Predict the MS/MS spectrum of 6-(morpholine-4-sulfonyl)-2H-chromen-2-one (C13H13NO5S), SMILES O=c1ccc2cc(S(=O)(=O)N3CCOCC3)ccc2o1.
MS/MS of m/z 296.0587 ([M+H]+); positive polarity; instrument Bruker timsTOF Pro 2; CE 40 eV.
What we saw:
m/z: 86.060; 89.039; 105.035; 117.034; 133.029; 145.029; 161.024; 173.035
abundance: 21; 60; 2; 100; 6; 42; 31; 17
ion: C4H8NO+; -; -; C8H5O+; -; C9H5O2+; -; -
CCS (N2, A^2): 162.9
